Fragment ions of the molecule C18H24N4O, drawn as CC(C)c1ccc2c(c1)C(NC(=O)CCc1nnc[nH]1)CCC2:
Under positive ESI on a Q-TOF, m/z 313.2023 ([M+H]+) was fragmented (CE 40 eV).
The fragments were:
 ProductMz     I(rel) annotation
--------------------------------
   131.087        100    C10H11+
   124.052         39   C5H6N3O+
   173.133         37    C13H17+
    96.056         15    C4H6N3+
    91.055          7      C7H7+
   117.071          5      C9H9+
   129.071          5     C10H9+
Collision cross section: 187.0
